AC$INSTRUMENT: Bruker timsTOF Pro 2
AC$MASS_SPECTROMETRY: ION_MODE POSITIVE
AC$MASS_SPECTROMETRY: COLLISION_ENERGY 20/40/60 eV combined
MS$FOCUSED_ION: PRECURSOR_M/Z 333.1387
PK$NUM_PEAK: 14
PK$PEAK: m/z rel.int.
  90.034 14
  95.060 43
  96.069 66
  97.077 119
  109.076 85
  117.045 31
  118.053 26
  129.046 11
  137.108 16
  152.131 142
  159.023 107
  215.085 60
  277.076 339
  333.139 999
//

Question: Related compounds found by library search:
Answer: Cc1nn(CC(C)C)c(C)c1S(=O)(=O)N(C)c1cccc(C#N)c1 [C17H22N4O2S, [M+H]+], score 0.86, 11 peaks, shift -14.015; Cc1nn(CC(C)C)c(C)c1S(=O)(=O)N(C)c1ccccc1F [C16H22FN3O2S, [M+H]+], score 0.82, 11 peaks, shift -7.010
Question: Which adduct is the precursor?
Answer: [M+H]+
Question: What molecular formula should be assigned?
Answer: C16H20N4O2S
Question: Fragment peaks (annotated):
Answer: 277.076 C12H13N4O2S+, 152.131 C9H16N2+, 97.077 C5H9N2+
Question: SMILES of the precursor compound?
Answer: n1(CC(C)C)nc(C)c(S(=O)(=O)Nc2ccccc2C#N)c1C
